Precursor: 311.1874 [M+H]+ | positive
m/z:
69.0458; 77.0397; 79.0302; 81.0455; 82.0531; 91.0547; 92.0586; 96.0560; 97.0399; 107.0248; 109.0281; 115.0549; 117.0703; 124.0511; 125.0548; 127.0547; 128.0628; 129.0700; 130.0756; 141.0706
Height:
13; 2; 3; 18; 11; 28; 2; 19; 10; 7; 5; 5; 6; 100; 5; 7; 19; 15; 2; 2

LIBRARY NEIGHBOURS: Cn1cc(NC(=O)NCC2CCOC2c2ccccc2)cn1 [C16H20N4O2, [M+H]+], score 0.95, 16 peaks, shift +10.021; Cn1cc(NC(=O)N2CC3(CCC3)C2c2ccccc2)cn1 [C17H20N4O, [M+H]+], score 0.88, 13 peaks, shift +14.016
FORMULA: C18H22N4O
GROUPS: urea, benzene ring, pyrazole
SMILES: Cn1cc(NC(=O)N2CC3CCCCC32c2ccccc2)cn1
NAME: N-(1-methyl-1H-pyrazol-4-yl)-6-phenyl-7-azabicyclo[4.2.0]octane-7-carboxamide
INSTRUMENT: Bruker timsTOF Pro 2
COLLISION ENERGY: 60 eV
CCS: 171.9
